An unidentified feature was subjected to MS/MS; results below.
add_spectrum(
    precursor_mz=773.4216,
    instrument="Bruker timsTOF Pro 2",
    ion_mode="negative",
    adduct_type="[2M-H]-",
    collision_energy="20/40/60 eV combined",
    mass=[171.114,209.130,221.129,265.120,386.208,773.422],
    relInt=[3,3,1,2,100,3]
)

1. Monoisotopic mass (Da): 387.2158
2. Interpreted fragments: 386.208 C21H28N3O4-, 209.130 C11H17N2O2-, 171.114 C8H15N2O2-
3. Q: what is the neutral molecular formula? C21H29N3O4
4. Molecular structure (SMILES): Cc1cccc(N2CC(C(=O)N3CCC(N(C)CC(=O)O)CC3)CC2=O)c1C
